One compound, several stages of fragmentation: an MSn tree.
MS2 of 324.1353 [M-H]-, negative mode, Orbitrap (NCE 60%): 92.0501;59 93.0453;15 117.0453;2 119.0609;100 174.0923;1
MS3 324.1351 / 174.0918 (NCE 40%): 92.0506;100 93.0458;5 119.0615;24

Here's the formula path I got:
C18H18N3O3-, minus C7H6N2O2 gives C11H12NO-
formula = C18H19N3O3
smiles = O=C(O)c1cccc(N2CCCC(C(=O)Nc3ccccc3)C2)n1
name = 6-[3-(phenylcarbamoyl)piperidin-1-yl]pyridine-2-carboxylic acid
